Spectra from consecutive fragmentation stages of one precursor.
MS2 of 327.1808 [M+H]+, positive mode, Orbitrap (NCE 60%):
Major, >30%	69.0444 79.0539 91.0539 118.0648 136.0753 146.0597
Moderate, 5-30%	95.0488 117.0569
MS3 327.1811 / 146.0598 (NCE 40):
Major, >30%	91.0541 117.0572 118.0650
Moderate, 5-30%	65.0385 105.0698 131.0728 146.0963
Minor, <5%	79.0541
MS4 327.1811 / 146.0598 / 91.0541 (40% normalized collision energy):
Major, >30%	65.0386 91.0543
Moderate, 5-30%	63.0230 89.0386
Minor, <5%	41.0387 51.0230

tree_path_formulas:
C18H23N4O2+, minus C9H15N3O gives C9H8NO+, minus C2HNO gives C7H7+
Proposed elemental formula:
C18H22N4O2
Assigned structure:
O=C(NC1CC(Cn2cccn2)CC1O)c1ccnc2c1CCC2
